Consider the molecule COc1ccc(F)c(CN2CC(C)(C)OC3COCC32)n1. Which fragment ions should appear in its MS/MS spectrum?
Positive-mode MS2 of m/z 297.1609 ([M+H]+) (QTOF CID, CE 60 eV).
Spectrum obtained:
m/z 70.0220|16,77.0393|18,83.0298|16,97.0328|100,110.0405|14,112.0559|14,125.0276|51,140.0512|20
CCS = 164.9
